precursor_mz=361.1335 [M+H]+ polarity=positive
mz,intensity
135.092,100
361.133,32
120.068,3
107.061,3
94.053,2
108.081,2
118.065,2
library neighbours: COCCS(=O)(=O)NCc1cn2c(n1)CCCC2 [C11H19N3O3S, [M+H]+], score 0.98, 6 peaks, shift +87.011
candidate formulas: C12H23F2N2O6P (+0.1 ppm), C11H26Cl2N6OS (-1.0 ppm), C17H20N4O3S (+1.7 ppm), C16H22ClF5O (-4.7 ppm), C11H23Cl2FN6O2 (+5.2 ppm); 97 CHNOPSFCl formulas within 10 ppm
formula: C17H20N4O3S
smiles: O=C1NCCc2ccc(S(=O)(=O)NCc3cn4c(n3)CCCC4)cc21
instrument: Bruker timsTOF Pro 2
collision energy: stepped 20/40/60 eV
ccs: 178.2
